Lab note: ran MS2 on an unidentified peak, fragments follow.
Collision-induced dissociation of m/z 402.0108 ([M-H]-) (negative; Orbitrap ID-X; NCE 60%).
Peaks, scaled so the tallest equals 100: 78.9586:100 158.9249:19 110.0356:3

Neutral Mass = 403.0182
Precursor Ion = C9H14N3O11P2-
Fragments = 158.9249 HO6P2-, 110.0356 C4H4N3O-, 78.9586 O3P-
Diagnostic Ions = 78.9586 = metaphosphate
Formula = C9H15N3O11P2
Rdbe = 5
Class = Pyrimidine ribonucleotides
Np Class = Carbohydrates > Nucleosides
Groups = alcohol; phosphate; pyrimidine
Smiles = Nc1ccn(C2OC(COP(=O)(O)OP(=O)(O)O)C(O)C2O)c(=O)n1
Name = Cytidine 5'-diphosphate
Reported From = Homo sapiens
